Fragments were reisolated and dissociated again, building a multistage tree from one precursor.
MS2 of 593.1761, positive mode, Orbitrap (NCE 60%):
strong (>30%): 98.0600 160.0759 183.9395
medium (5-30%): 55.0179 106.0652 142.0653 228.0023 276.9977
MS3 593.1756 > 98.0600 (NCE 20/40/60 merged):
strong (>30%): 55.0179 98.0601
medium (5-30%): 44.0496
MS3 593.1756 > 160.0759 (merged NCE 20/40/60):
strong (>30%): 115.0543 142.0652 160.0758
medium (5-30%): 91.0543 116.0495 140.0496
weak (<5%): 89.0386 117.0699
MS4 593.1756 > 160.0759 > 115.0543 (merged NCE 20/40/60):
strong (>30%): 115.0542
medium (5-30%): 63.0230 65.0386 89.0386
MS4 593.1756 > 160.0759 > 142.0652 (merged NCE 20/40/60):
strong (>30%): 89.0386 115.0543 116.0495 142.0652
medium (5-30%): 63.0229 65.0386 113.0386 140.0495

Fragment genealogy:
C30H34BrN4O4+ -(C25H26BrN3O3)-> C5H8NO+
C30H34BrN4O4+ -(C20H24BrN3O3)-> C10H10NO+ -(CH3NO)-> C9H7+
C30H34BrN4O4+ -(C20H24BrN3O3)-> C10H10NO+ -(H2O)-> C10H8N+
Question: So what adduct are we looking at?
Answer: [M]+
Question: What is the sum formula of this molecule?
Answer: C30H34BrN4O4+
Question: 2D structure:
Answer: CCC[n+]1cc(Br)cc(C(=O)N(CCC(=O)NCCOC(=O)N2CCc3ccccc3C2)c2ccccc2)c1
